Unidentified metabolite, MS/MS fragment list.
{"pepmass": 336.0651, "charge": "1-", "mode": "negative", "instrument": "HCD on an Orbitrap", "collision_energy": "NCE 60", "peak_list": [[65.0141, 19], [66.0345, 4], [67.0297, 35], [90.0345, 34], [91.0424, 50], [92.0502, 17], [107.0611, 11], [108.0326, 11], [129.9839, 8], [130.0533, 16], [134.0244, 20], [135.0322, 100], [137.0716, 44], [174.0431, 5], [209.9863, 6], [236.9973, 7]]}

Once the [M-H]- adduct is accounted for, M = 336.0651 + 1.0073 = 337.0724 Da.
We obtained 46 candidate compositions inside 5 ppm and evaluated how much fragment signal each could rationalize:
C9H16ClN7O3S 0.0 ppm, 100%
C16H12N5O2P -1.4 ppm, 96%
C12H17F2N3O2S2 -1.9 ppm, 98%
C14H15N3O5S -2.6 ppm, 100%
Fragment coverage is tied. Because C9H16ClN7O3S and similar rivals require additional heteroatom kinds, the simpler C14H15N3O5S is chosen (-2.6 ppm; RDBE 9).
Product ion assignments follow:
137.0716 C7H9N2O-, loss of C7H5NO4S
135.0322 C7H5NO2-, loss of C7H9N2O3S
134.0244 C7H4NO2-, loss of C7H10N2O3S
108.0326 C5H4N2O-, loss of C9H10NO4S
92.0502 C6H6N-, loss of C8H8N2O5S
91.0424 C6H5N-, loss of C8H9N2O5S
90.0345 C6H4N-, loss of C8H10N2O5S
67.0297 C3H3N2-, loss of C11H11NO5S
65.0141 C3HN2-, loss of C11H13NO5S
Here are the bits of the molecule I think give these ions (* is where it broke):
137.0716 *c1cnn(C2CCOC2)c1
135.0322 *Nc1ccc(C(=O)O)cc1
134.0244 *Nc1ccc(C(=O)O)cc1
92.0502 *Nc1ccc(*)cc1
The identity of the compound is C1COCC1n1cc(S(=O)(=O)Nc2ccc(C(=O)O)cc2)cn1, formula C14H15N3O5S.
